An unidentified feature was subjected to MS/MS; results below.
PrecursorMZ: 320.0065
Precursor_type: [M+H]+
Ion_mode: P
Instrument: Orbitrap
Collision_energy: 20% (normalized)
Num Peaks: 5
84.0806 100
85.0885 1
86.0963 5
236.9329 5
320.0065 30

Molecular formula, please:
C10H14BrN3O2S
Translate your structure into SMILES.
Nc1ncc(Br)cc1S(=O)(=O)N1CCCCC1
